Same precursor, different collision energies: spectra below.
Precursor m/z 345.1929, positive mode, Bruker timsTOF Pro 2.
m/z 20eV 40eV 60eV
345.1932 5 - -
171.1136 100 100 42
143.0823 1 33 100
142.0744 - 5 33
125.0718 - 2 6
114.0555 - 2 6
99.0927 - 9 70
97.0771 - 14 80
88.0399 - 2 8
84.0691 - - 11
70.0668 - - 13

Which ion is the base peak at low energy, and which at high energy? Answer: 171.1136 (C8H15N2O2+) and 143.0823 (C6H11N2O2+), respectively.
adduct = [M+H]+
fragments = 171.1136 C8H15N2O2+; 143.0823 C6H11N2O2+; 142.0744 C6H10N2O2+; 99.0927 C5H11N2+; 97.0771 C5H9N2+; 84.0691 C4H8N2+; 70.0668 C4H8N+
formula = C18H24N4O3
smiles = CCOC(=O)N1CCN(Cc2nnc(Cc3ccccc3C)o2)CC1
